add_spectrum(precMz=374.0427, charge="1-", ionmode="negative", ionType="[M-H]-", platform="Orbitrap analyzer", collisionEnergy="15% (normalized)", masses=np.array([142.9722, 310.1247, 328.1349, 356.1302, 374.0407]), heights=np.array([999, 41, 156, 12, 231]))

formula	C19H15ClFNO2S
smiles	C(=O)(O)CC1CCn2c1c(Sc1ccc(Cl)cc1)c1ccc(F)cc12
